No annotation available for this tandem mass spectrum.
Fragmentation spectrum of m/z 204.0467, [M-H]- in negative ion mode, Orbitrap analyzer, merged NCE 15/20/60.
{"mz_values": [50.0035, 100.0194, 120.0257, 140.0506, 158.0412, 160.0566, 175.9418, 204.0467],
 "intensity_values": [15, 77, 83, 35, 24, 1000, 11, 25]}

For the [M-H]- case the neutral comes to 204.0467 + 1.0073 = 205.0540 Da.
Of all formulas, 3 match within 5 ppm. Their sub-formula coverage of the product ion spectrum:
C11H8FNO2 +0.3 ppm, 99%
C6H11F4NS -4.2 ppm, 0%
C6H9ClFN5 +4.5 ppm, 10%
The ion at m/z 160.0566 discriminates the candidates: C11H8FNO2 gives C10H7FN-, while C6H9ClFN5 offers no subformula.
Most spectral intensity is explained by C11H8FNO2; it sits at +0.3 ppm with RDBE 8.
What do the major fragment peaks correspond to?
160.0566 C10H7FN-, loss of carbon dioxide (CO2)
140.0506 C10H6N-, loss of CHFO2
120.0257 C7H3FN-, loss of C4H4O2
100.0194 C7H2N-, loss of C4H5FO2
Assign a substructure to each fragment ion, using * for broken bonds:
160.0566 *C1(c2cc(F)cc(C#N)c2)CC1
140.0506 *c1cc(C#N)cc(C2(*)CC2)c1
120.0257 *c1cc(F)cc(C#N)c1
100.0194 *c1cc(*)cc(C#N)c1
Conclusion: 1-(3-cyano-5-fluorophenyl)cyclopropane-1-carboxylic acid, C11H8FNO2, N#Cc1cc(F)cc(C2(C(=O)O)CC2)c1.
